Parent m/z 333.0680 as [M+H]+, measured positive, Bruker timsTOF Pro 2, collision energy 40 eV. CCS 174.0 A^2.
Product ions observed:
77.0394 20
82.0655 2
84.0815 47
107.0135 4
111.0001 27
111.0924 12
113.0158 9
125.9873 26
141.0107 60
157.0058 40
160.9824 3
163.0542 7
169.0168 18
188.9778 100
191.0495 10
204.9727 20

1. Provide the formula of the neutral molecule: C13H17ClN2O4S
2. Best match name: 3-chloro-4-methoxy-N-(2-oxoazepan-3-yl)benzene-1-sulfonamide
3. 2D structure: COc1ccc(S(=O)(=O)NC2CCCCNC2=O)cc1Cl
